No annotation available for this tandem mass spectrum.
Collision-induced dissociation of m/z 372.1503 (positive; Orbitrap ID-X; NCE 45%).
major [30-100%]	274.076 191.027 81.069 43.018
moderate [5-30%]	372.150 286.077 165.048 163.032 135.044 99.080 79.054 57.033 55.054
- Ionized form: [M+H]+
- What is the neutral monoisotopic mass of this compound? 371.1416
- Elemental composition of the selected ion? C18H22N5O2S+
- Peak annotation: 274.076 C12H12N5OS+, 191.027 C9H7N2OS+, 165.048 C8H9N2S+, 81.069 C6H9+, 43.018 C2H3O+
- Give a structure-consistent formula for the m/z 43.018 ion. C2H3O+
- Loss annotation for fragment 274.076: C6H10O
- Elemental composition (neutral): C18H21N5O2S
- From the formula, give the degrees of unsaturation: 11
- Predicted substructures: amide, pyrazole, thiazole
- Proposed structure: O=C(Nc1cnn(CC2CCCCO2)c1)c1sc(-n2cccc2)nc1C
